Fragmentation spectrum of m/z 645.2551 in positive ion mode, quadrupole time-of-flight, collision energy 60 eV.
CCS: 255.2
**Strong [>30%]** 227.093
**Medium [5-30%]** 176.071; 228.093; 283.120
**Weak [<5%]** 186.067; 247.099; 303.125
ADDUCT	[2M+H]+
FORMULA	C15H16F2N4O2
PRECURSOR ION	C30H33F4N8O4+
FRAGMENTS	303.125 C15H16FN4O2+
SMILES	C(=O)(Nc1c(C(F)F)n[nH]c1C)c1cccc(NC(=O)CC)c1
